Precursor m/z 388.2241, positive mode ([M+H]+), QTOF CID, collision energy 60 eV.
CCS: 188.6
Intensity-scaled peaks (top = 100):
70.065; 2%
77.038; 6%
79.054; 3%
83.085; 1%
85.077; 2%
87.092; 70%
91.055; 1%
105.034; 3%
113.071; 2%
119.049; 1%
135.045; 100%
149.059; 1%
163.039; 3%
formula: C21H29N3O4
smiles: O=C(CCc1ccc2c(c1)OCO2)N1CCN(C(=O)NC2CCCCC2)CC1
